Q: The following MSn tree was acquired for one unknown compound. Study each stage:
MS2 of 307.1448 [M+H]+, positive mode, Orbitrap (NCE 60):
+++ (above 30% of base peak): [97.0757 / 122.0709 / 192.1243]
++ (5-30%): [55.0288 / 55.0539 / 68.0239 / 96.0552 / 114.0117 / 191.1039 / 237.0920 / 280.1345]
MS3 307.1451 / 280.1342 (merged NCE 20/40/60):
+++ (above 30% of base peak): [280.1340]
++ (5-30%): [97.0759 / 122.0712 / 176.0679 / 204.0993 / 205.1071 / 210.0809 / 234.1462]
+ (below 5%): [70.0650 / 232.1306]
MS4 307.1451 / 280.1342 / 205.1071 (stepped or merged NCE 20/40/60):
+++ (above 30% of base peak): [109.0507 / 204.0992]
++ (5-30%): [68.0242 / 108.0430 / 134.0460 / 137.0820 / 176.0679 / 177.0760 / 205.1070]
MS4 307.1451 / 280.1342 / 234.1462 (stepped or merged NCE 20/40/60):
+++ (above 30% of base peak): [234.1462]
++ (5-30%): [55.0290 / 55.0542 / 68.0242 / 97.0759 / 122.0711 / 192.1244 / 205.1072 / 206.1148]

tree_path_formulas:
C12H19N8S+, minus CHN gives C11H18N7S+, minus CH2S gives C10H16N7+
Q: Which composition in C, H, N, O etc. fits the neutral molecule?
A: C12H18N8S
Q: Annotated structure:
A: CCNc1nc(N2CCCC2)nc(-n2cnc(SC)n2)n1
Q: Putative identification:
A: N-ETHYL-4-[3-(METHYLSULFANYL)-1H-1,2,4-TRIAZOL-1-YL]-6-(PYRROLIDIN-1-YL)-1,3,5-TRIAZIN-2-AMINE
